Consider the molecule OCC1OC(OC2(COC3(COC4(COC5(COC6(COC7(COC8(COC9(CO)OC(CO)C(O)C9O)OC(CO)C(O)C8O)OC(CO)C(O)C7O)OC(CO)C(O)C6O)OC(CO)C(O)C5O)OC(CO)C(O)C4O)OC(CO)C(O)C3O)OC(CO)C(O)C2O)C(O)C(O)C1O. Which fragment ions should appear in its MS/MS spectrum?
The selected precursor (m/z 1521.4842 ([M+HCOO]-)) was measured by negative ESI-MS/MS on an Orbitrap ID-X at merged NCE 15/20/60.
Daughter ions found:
mass,RelativeIntensity
59.0137,39
71.0137,70
89.0244,100
101.0244,69
113.0245,39
